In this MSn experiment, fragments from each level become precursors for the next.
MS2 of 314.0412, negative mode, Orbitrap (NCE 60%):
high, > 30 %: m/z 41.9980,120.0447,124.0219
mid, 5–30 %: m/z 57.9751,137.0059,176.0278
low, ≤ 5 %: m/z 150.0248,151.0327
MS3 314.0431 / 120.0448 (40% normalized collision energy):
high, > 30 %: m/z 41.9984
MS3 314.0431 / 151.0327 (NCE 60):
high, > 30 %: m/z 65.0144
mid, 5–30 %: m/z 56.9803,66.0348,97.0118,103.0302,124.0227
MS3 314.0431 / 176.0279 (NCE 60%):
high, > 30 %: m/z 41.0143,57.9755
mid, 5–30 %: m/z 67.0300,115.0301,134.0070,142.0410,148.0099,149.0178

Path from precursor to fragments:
C15H12N3OS2-, minus C8H6N2S2 gives C7H6NO-
C15H12N3OS2-, minus C8H5NOS gives C7H7N2S-
The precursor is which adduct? [M-H]-. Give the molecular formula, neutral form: C15H13N3OS2. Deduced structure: Cc1sc(NC(=S)NC(=O)c2ccccc2)c(C#N)c1C.
